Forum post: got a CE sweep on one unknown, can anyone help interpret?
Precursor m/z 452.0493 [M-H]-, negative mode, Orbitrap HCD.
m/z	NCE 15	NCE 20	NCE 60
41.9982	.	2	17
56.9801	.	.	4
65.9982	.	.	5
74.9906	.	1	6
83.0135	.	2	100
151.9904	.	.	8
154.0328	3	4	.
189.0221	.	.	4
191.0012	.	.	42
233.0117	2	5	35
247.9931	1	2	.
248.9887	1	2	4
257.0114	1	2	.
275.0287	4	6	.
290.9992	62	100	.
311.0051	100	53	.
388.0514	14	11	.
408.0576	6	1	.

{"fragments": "388.0514 C18H12ClFN3O4-; 290.9992 C13H8ClN2O2S-; 233.0117 C11H6ClN2O2-; 83.0135 C4H3O2-; 41.9982 CNO-", "formula": "C19H17ClFN3O5S", "class": "Amino acids, peptides, and analogues", "smiles": "Cc1onc(-c2c(F)cccc2Cl)c1C(=O)NC1C(=O)N2C1SC(C)(C)C2C(=O)O", "name": "Flucloxacillin"}
